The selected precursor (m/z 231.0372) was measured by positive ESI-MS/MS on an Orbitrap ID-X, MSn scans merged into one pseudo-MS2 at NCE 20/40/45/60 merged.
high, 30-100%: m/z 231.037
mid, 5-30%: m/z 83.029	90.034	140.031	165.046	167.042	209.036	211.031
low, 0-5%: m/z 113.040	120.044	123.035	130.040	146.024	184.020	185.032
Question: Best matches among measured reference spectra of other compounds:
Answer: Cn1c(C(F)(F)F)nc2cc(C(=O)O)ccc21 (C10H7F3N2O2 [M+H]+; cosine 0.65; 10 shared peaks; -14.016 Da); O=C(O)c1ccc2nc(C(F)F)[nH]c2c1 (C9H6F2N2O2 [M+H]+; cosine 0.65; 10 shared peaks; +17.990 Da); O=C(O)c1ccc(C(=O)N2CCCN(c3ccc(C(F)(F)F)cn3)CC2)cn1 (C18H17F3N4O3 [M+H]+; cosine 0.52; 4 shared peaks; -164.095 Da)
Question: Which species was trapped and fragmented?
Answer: [M+H]+
Question: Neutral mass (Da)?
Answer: 230.0303
Question: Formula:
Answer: C9H5F3N2O2
Question: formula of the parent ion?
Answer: C9H6F3N2O2+
Question: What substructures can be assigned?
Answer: carboxylic acid, benzene ring, imidazole, trifluoromethyl
Question: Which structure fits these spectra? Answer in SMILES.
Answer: O=C(O)c1ccc2nc(C(F)(F)F)[nH]c2c1
